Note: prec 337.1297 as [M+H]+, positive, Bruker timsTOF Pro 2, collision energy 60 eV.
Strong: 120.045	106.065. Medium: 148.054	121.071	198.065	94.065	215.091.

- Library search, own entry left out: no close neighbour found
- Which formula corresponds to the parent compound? C18H16N4O3
- What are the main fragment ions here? 120.045 C7H6NO+, 106.065 C7H8N+, 94.065 C6H8N+
- Identify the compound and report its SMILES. Cc1noc2ncc(NC(=O)c3ccc(NC(=O)C4CC4)cc3)cc12
- Substance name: 4-cyclopropaneamido-N-{3-methyl-[1,2]oxazolo[5,4-b]pyridin-5-yl}benzamide
